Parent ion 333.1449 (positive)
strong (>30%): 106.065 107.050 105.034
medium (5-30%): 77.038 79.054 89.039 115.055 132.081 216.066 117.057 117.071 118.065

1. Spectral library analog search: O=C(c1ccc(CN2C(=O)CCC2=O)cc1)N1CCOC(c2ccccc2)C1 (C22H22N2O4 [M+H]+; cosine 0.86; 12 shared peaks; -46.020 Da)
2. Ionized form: [M+H]+
3. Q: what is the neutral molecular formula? C17H20N2O5
4. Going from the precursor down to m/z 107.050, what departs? C10H14N2O4
5. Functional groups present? ester; amide; imide; benzene ring
6. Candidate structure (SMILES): CCOC(=O)C(C)NC(=O)c1ccc(CN2C(=O)CCC2=O)cc1
7. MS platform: Bruker timsTOF Pro 2
8. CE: 60 eV
9. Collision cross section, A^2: 185.7
